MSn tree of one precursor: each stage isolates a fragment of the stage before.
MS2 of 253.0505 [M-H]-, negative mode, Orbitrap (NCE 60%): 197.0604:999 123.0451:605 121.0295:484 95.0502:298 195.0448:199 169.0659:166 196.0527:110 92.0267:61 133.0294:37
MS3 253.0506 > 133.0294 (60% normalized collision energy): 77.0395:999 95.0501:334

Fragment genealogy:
C15H9O4- -(C7H4O2)-> C8H5O2-
- Suggest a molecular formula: C15H10O4
- Structure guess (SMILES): O=c1c(O)c(-c2ccc(O)cc2)oc2ccccc12
- Compound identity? 3,4'-DIHYDROXYFLAVONE
